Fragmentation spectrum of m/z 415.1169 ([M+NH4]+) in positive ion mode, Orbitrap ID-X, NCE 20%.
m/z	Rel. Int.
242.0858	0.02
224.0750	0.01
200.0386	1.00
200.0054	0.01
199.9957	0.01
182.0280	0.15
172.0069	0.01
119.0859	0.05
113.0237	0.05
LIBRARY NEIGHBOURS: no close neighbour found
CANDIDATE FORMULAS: C11H18ClFN7O4P (+0.1 ppm), C17H19NO8S (-0.2 ppm), C11H9F6N9O (-0.9 ppm), C18H21ClNO5P (-3.8 ppm); 89 CHNOPSFCl formulas within 5 ppm
FORMULA: C17H19NO8S
FRAGMENTS: 200.0386 C8H10NO3S+, 113.0237 C5H5O3+
CLASS: Carboxylic acids and derivatives / Amino acids, peptides, and analogues
NAME: Faropenem daloxate
SMILES: Cc1oc(=O)oc1COC(=O)C1=C(C2CCCO2)SC2C(C(C)O)C(=O)N12
